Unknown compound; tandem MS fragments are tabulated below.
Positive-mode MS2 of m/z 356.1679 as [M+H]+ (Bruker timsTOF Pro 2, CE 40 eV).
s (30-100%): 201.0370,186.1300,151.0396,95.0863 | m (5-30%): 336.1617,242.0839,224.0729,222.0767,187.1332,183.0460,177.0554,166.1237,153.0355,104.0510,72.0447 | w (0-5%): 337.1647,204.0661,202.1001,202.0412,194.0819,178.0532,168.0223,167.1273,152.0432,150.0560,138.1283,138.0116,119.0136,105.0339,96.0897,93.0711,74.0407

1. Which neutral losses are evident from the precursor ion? FH (hydrogen fluoride) to 336.1617
2. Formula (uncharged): C18H23F2NO4
3. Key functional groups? amide, methoxy, benzene ring, morpholine
4. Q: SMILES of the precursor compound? COc1cccc(C(=O)N2CCOC3(CCCCC3)C2)c1OC(F)F
